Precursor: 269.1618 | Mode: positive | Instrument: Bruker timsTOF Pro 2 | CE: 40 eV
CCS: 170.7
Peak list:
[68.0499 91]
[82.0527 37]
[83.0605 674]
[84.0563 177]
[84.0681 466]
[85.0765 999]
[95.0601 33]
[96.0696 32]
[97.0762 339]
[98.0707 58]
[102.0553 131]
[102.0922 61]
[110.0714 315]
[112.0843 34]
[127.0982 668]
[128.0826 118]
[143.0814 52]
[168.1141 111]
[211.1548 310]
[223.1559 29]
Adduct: [M+H]+
Formula: C12H20N4O3
Groups: amide, alcohol, aniline nitrogen, piperazine
Smiles: CC(C)(C)c1nc(N2CCN(C(=O)CO)CC2)no1
